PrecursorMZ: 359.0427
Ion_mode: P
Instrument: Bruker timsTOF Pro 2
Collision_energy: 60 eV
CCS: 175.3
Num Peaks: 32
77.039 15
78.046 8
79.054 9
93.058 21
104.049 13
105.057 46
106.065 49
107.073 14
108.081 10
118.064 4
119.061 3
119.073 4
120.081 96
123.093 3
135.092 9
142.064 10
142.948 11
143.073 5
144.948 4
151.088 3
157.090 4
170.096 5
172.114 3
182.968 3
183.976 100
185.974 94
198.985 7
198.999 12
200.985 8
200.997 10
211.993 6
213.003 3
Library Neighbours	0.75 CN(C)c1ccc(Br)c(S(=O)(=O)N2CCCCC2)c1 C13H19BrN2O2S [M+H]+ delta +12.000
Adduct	[M+H]+
Formula	C14H19BrN2O2S
Name	2-bromo-5-(dimethylamino)-N-methyl-N-(2-methylbut-3-yn-2-yl)benzene-1-sulfonamide
Smiles	C#CC(C)(C)N(C)S(=O)(=O)c1cc(N(C)C)ccc1Br
